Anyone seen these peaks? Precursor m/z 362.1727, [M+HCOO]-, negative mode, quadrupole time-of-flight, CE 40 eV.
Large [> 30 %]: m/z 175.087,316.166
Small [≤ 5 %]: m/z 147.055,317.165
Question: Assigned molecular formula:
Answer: C17H23N3O3
Question: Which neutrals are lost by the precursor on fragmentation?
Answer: CH2O2 (formic acid from the adduct) to 316.166
Question: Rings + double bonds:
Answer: 8
Question: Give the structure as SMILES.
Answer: O=C(CN1CCCC(O)C1)Nc1cccc(C(=O)NC2CC2)c1
